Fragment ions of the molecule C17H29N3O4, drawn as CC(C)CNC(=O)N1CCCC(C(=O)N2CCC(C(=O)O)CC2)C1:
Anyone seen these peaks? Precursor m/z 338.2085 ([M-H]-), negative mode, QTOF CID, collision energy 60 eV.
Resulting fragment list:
80.050;10 "C5H6N-"
81.035;3 "C5H5O-"
82.067;4 "C5H8N-"
95.049;6 "C6H7O-"
98.063;10 "C5H8NO-"
107.049;5 "C7H7O-"
108.044;4 "C6H6NO-"
110.061;20 "C6H8NO-"
119.050;5 "C8H7O-"
121.030;4 "C7H5O2-"
121.066;6 "C8H9O-"
124.077;10 "C7H10NO-"
126.093;30 "C7H12NO-"
127.087;36 "C6H11N2O-"
128.072;72 "C6H10NO2-"
162.093;8 "C10H12NO-"
166.124;100 "C10H16NO-"
178.124;13 "C11H16NO-"
195.151;18 "C11H19N2O-"
239.141;10 "C12H19N2O3-"
